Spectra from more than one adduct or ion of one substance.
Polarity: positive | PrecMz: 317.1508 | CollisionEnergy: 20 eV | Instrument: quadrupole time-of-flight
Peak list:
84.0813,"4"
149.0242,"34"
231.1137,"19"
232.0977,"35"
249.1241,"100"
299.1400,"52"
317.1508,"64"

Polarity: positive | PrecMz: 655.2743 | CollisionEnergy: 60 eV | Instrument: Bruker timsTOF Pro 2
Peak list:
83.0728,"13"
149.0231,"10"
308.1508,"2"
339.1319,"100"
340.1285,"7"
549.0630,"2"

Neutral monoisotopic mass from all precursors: 316.1435 from 317.1508 as [M+H]+, 316.1425 from 655.2743 as [2M+Na]+.
FORMULA: C17H20N2O4
FRAGMENTS: from the [2M+Na]+ precursor, 339.1319 C17H20N2NaO4+, 149.0231 C8H5O3+, 83.0728 C5H9N+
SMILES: O=C(O)c1cccc(C(=O)N2CCC(NC(=O)C3CC3)CC2)c1
